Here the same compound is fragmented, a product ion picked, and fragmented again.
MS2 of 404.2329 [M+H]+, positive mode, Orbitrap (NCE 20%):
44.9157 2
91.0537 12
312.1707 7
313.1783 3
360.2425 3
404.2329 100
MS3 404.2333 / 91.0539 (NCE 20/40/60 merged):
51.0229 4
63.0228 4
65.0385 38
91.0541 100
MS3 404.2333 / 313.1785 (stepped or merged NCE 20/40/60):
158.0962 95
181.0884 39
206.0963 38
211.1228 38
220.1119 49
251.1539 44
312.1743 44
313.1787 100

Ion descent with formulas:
C25H30N3O2+, minus C18H23N3O2 gives C7H7+
C25H30N3O2+, minus C7H7 gives C18H23N3O2+
1. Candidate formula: C25H29N3O2
2. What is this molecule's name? metergoline
3. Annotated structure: c12c3cn(C)c1cccc2C1CC(CNC(=O)OCc2ccccc2)CN(C)C1C3
